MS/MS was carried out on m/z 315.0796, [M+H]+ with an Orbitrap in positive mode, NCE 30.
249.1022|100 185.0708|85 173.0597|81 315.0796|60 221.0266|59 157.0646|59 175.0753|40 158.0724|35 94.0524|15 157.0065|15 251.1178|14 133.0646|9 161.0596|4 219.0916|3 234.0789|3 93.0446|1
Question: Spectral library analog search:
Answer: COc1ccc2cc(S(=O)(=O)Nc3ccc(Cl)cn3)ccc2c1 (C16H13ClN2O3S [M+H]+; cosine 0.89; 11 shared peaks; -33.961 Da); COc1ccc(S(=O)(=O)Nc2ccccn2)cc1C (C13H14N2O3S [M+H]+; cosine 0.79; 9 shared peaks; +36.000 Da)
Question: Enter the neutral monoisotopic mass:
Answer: 314.0725
Question: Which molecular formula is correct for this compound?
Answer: C16H14N2O3S
Question: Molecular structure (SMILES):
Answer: COc1ccc2cc(S(=O)(=O)Nc3ccccn3)ccc2c1
